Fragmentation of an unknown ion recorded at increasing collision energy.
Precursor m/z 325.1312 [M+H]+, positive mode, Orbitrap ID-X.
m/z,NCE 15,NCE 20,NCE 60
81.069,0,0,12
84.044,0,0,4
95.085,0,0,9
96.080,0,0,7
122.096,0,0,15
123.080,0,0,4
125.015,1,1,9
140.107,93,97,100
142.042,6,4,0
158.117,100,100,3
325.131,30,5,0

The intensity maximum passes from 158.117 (C8H16NO2+) at low energy to 140.107 (C8H14NO+) at high energy.
Annotate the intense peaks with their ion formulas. 158.117 C8H16NO2+, 140.107 C8H14NO+, 122.096 C8H12N+, 81.069 C6H9+
Formula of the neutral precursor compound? C16H21ClN2O3
Structure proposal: O=C(O)CCC1CCCCN1C(=O)NCc1cccc(Cl)c1
Identified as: 3-(1-{[(3-chlorophenyl)methyl]carbamoyl}piperidin-2-yl)propanoic acid
